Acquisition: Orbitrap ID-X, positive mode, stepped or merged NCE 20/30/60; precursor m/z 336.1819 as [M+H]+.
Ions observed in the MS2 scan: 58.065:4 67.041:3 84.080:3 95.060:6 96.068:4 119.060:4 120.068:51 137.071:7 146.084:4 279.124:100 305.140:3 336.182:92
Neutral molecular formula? C19H21N5O. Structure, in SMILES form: Cc1cccc(-c2noc(-c3ccc(N4CCN(C)CC4)nc3)n2)c1. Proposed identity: 1-METHYL-4-{5-[3-(3-METHYLPHENYL)-1,2,4-OXADIAZOL-5-YL]PYRIDIN-2-YL}PIPERAZINE.
